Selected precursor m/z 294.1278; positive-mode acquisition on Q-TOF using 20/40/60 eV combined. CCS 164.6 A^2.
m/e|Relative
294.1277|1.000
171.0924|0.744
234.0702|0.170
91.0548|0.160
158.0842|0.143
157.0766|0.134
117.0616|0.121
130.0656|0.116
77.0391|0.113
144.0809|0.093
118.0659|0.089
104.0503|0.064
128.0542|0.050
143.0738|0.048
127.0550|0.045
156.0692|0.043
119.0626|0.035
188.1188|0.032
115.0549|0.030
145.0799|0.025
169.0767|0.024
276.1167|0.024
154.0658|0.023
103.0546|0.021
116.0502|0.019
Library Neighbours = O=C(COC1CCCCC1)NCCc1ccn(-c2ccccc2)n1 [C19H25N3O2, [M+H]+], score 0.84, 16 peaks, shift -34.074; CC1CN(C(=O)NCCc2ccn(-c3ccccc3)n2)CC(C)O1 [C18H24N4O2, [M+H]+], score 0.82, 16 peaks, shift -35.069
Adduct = [M+H]+
Neutral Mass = 293.1198
Formula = C14H19N3O2S
Fragments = 234.0702 C11H12N3OS+, 188.1188 C11H14N3+, 171.0924 C11H11N2+, 158.0842 C10H10N2+, 157.0766 C10H9N2+, 156.0692 C10H8N2+, 77.0391 C6H5+
Diagnostic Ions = 77.0391 = phenyl
Groups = sulfonamide, benzene ring, pyrazole
Smiles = CCCS(=O)(=O)NCCc1ccn(-c2ccccc2)n1
Name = N-[2-(1-phenyl-1H-pyrazol-3-yl)ethyl]propane-1-sulfonamide
